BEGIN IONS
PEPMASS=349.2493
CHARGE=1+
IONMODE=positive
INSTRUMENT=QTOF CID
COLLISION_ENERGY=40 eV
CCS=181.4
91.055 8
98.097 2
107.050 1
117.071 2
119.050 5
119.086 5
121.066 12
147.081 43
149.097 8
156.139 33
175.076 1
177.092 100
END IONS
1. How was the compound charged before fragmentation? [M+H]+
2. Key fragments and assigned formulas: 177.092 C11H13O2+; 156.139 C9H18NO+; 147.081 C10H11O+
3. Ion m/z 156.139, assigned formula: C9H18NO+
4. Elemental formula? C20H32N2O3
5. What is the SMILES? COc1cc2c(cc1CNCC1CCN(CC(C)O)CC1)OC(C)C2
